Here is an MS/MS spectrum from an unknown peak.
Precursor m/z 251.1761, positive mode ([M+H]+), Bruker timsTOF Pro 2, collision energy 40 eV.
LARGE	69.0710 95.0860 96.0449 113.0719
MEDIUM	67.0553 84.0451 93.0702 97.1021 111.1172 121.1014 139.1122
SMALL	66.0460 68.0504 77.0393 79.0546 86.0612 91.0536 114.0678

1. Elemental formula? C14H22N2O2
2. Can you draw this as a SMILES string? Cc1conc1CNC(=O)CC1CCCCC1C
3. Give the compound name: N-[(4-methyl-1,2-oxazol-3-yl)methyl]-2-(2-methylcyclohexyl)acetamide
